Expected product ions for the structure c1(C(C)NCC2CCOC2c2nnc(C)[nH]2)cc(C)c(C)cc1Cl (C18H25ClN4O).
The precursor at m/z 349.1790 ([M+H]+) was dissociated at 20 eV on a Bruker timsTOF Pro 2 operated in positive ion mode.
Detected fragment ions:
```text
- 154.0979 (rel. 15)
- 166.0979 (rel. 30)
- 167.0626 (rel. 100)
- 183.1245 (rel. 75)
- 349.1794 (rel. 72)
```
CCS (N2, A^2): 183.7
